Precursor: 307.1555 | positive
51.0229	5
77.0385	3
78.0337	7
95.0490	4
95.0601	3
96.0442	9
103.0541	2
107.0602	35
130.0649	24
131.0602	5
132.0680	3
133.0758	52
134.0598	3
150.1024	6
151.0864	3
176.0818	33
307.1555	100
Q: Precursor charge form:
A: [M+H]+
Q: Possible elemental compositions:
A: C18H18N4O (+0.5 ppm), C10H22N6O3S (+2.7 ppm), C7H21ClF2N8O (-4.1 ppm), C13H18F4N4 (+4.8 ppm), C16H23N2O2P (-4.9 ppm); 14 CHNOPSFCl formulas within 5 ppm
Q: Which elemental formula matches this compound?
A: C18H18N4O
Q: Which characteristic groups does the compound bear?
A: amide, benzene ring, pyridine, indole
Q: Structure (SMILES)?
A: O=C(Cc1c[nH]c2ccccc12)NC1CN(c2ccccn2)C1
Q: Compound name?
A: 2-(1H-indol-3-yl)-N-[1-(pyridin-2-yl)azetidin-3-yl]acetamide
Q: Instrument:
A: Orbitrap ID-X, MSn scans merged into one pseudo-MS2
Q: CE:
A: NCE 20/30/40/45/60 merged
